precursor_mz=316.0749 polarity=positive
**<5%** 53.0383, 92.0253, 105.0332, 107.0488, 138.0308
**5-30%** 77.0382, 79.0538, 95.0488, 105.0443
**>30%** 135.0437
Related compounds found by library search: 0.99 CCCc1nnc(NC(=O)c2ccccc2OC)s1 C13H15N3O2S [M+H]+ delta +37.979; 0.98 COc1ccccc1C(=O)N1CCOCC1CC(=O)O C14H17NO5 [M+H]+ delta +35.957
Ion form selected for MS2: [M+H]+
MolecularFormula: C15H13N3O3S
Which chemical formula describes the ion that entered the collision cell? C15H14N3O3S+
Are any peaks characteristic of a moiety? 135.0437 = methylenedioxybenzyl or methoxybenzoyl; 77.0382 = phenyl
Report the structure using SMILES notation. C(c1nnc(NC(=O)c2ccccc2OC)o1)c1cccs1
MS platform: Orbitrap ID-X
Energy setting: NCE 60%
